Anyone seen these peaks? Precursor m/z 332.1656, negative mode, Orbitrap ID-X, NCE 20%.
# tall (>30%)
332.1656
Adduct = [M-H]-
Candidate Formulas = C22H23NO2 (0.0 ppm), C14H25ClFN5O (-0.9 ppm), C9H22F3N7O3 (-2.2 ppm), C15H20FN7O (+4.6 ppm); 16 CHNOPSFCl formulas within 5 ppm
Formula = C22H23NO2
